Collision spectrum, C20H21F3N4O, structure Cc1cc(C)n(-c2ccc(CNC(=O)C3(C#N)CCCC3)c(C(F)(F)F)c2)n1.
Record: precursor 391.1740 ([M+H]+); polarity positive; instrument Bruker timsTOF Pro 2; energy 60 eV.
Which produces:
**+++ [>30%]** 185.0577; 212.0688; 253.0953 [C13H12F3N2+]
**++ [5-30%]** 80.0496 [C5H6N+]; 143.0731; 144.0810; 165.0512; 168.0808 [C12H10N+]; 169.0770; 185.1077 [C12H13N2+]; 198.0530; 211.0608; 213.0767; 226.0844; 239.0788 [C12H10F3N2+]; 240.0865 [C12H11F3N2+]
Collision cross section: 185.4
